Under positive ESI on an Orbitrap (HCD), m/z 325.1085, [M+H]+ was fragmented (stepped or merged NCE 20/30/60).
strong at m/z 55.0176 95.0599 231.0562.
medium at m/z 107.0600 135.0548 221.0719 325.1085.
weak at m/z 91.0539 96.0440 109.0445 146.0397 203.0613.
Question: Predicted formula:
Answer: C17H13FN4O2
Question: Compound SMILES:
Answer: O=C(Cn1cnc(-c2ccc(F)cc2)cc1=O)Nc1ccccn1
